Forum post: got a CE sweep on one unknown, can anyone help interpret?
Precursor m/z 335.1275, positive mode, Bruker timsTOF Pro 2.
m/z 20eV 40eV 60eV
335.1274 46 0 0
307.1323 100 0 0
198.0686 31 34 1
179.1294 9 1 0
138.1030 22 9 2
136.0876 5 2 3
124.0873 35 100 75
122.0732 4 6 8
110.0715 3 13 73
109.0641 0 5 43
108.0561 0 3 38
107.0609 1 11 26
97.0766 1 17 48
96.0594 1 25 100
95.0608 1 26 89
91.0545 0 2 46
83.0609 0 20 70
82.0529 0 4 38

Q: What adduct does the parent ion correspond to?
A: [M+H]+
Q: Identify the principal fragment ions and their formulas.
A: 307.1323 C15H20ClN4O+, 198.0686 C10H13ClNO+, 138.1030 C7H12N3+, 124.0873 C6H10N3+, 110.0715 C5H8N3+, 109.0641 C7H9O+, 108.0561 C5H6N3+, 107.0609 C6H7N2+
Q: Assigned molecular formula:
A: C16H19ClN4O2
Q: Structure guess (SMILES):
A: Cn1cc(N2CCN(CCOc3ccc(Cl)cc3)CC2=O)cn1
Q: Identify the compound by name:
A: 4-[2-(4-chlorophenoxy)ethyl]-1-(1-methyl-1H-pyrazol-4-yl)piperazin-2-one
